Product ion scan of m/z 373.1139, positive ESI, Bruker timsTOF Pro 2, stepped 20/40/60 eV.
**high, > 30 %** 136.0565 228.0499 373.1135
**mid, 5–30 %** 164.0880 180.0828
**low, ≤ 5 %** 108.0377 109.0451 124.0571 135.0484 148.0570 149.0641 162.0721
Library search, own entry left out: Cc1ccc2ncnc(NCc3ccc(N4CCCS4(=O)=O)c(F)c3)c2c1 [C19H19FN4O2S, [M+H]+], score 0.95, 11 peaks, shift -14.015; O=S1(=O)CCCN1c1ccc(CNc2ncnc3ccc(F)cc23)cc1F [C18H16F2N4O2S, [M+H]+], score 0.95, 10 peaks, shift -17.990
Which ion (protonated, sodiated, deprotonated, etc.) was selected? [M+H]+
Which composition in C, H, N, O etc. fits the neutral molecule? C18H17FN4O2S
Any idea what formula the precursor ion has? C18H18FN4O2S+
Exercise: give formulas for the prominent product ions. 228.0499 C10H11FNO2S+, 164.0880 C10H11FN+, 162.0721 C10H9FN+, 136.0565 C8H7FN+, 109.0451 C7H6F+
Annotated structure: O=S1(=O)CCCN1c1ccc(CNc2ncnc3ccccc23)cc1F
